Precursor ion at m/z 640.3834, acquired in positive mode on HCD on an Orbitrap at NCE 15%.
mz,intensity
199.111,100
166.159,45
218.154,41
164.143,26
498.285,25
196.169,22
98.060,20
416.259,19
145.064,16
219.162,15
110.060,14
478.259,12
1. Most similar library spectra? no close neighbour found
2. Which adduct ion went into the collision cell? [M+H]+
3. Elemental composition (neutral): C37H53NO8
4. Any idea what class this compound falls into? Macrolides and analogues / Milbemycins
5. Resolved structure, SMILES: CON=C1CC2(CC3CC(CC=C(C)CC(C)C=CC=C4COC5C(O)C(C)=CC(C(=O)O3)C45O)O2)OC(C(C)=CC(C)C)C1C
6. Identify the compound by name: Moxidectin
